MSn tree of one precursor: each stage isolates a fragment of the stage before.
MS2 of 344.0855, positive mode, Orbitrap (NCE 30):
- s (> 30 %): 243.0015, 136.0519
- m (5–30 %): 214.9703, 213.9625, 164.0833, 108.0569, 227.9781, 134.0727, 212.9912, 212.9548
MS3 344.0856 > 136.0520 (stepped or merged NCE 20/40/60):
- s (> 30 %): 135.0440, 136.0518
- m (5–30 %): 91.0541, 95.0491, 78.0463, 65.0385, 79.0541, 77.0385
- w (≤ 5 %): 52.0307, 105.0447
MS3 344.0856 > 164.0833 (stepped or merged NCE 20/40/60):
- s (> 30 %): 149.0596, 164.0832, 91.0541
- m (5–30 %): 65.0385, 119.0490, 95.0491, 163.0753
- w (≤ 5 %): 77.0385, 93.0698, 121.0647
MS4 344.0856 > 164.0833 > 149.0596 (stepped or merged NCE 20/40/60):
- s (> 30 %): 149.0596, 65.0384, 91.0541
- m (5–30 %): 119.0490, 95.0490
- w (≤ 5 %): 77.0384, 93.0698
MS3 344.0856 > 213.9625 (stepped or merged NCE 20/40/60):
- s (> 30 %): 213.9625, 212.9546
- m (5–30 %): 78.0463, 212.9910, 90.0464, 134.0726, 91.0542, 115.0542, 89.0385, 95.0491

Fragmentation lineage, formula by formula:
C15H23BrNO3+ -(C5H11BrNO)-> C10H12O2+ -(CH3)-> C9H9O2+
C15H23BrNO3+ -(C7H16NO)-> C8H7BrO2+
ADDUCT: [M+H]+
FORMULA: C15H22BrNO3
SMILES: CCOc1c(CNCC2CCCO2)cc(Br)cc1OC
